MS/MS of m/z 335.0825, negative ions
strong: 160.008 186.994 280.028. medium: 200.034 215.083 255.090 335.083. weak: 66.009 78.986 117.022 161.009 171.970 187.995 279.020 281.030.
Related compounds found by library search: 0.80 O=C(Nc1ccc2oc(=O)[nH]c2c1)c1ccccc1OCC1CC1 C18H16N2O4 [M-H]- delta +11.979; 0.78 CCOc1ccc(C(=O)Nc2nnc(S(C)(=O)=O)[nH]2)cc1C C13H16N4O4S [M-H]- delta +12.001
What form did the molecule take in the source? [M-H]-
MONOISOTOPIC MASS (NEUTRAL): 336.0892
Molecular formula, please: C14H16N4O4S
Please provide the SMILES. CS(=O)(=O)c1nnc(NC(=O)c2ccc(OCC3CC3)cc2)[nH]1
Annotated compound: 4-(cyclopropylmethoxy)-N-(5-methanesulfonyl-4H-1,2,4-triazol-3-yl)benzamide
MS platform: Bruker timsTOF Pro 2
Collision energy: 40 eV
CCS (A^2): 187.9
